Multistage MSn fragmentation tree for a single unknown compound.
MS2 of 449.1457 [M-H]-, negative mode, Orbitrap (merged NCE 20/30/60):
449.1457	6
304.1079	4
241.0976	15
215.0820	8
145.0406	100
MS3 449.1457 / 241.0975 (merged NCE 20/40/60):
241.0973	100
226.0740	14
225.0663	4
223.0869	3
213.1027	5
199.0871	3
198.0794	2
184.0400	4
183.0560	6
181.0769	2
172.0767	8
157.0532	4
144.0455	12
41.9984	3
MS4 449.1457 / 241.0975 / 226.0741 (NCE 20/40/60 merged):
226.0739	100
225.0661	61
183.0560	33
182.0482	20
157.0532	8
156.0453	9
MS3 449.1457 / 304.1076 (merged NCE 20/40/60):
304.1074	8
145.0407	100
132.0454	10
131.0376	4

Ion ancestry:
C23H21N4O6-, minus C9H8N2O4 gives C14H13N2O2-, minus CH3 gives C13H10N2O2-
C23H21N4O6-, minus C5H7NO4 gives C18H14N3O2-
Molecular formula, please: C23H22N4O6
Compound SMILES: CC1(C)C(=O)N2c3ccccc3C(O)(CC(C(=O)O)n3cnc4ccccc4c3=O)C2N1O
